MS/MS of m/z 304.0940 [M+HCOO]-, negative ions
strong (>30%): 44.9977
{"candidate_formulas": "C13H13N3O3 (+0.4 ppm), C11H15F2N3S (+1.2 ppm), C6H19ClN5O2P (-2.7 ppm), C8H16F3N3OS (-3.2 ppm), C9H17F3NO2P (+3.5 ppm); 10 CHNOPSFCl formulas within 5 ppm", "formula": "C13H13N3O3", "precursor_ion": "C14H14N3O5-", "rdbe": "9", "smiles": "OC1CN(C(=O)c2cccc(-c3nnc(C)o3)c2)C1", "instrument": "Orbitrap ID-X", "collision_energy": "60% (normalized)"}
